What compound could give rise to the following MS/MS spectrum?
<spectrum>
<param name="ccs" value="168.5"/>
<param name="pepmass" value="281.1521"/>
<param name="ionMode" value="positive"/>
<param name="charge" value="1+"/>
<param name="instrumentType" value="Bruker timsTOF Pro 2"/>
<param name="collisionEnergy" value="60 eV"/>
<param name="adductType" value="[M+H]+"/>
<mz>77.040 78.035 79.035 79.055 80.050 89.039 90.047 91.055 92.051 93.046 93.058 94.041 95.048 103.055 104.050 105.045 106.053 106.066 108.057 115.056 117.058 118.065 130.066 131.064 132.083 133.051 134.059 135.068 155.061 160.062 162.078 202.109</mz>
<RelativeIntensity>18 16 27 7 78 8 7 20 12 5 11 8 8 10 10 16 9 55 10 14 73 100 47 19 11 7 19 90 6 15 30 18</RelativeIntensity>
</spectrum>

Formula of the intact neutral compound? C15H16N6. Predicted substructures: aniline nitrogen; pyridine; pyrrolidine. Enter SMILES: Cc1nc2ccc(N3CCCC3c3cccnc3)nn2n1.
